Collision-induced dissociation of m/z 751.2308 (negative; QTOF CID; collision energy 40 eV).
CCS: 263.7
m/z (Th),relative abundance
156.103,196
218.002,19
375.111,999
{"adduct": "[2M-H]-", "formula": "C19H21ClN2O4", "fragments": "375.111 C19H20ClN2O4-; 156.103 C8H14NO2-", "smiles": "O=C(O)CCC1CCCN(C(=O)Cc2coc(-c3ccc(Cl)cc3)n2)C1"}
